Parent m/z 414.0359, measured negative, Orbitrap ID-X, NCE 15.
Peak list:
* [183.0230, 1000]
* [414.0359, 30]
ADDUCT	[M-H]-
FORMULA	C16H18ClN3O4S2
FRAGMENTS	183.0230 C7H7N2O2S-
RDBE	9
SMILES	CN1c2ccccc2N(CCNS(=O)(=O)Cc2ccc(Cl)cc2)S1(=O)=O
